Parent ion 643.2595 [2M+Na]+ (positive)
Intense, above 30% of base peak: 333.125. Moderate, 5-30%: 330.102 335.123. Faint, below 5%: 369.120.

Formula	C15H22N2O3S
Instrument	Bruker timsTOF Pro 2
Collision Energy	20 eV
Ccs	254.6
